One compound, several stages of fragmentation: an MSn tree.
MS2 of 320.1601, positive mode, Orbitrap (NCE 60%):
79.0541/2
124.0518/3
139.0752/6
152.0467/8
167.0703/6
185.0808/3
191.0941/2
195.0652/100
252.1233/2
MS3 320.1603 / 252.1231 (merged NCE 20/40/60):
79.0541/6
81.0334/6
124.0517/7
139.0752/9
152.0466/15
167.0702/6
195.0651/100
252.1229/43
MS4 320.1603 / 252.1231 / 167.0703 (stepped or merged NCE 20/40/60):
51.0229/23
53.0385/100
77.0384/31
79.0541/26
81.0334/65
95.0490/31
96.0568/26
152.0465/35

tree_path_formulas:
C16H22N3O4+, minus C3H4N2 gives C13H18NO4+, minus C4H7NO gives C9H11O3+
What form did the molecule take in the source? [M+H]+
Deduce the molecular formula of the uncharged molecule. C16H21N3O4
Canonical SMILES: COc1cc(C(=O)NCCCn2ccnc2)cc(OC)c1OC
